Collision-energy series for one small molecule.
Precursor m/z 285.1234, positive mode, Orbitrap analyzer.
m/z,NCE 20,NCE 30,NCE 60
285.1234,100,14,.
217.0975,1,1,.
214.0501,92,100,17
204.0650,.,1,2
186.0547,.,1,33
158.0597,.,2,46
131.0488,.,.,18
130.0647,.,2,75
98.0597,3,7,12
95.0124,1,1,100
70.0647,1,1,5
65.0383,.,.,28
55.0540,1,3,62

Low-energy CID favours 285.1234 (C16H17N2O3+), whereas high-energy CID favours 95.0124 (C5H3O2+).
{"adduct": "[M+H]+", "fragments": "214.0501 C12H8NO3+; 186.0547 C11H8NO2+; 158.0597 C10H8NO+; 131.0488 C9H7O+; 130.0647 C9H8N+; 98.0597 C5H8NO+; 95.0124 C5H3O2+; 55.0540 C4H7+", "formula": "C16H16N2O3", "smiles": "c1c(NC(=O)c2ccco2)cccc1C(=O)N1CCCC1"}
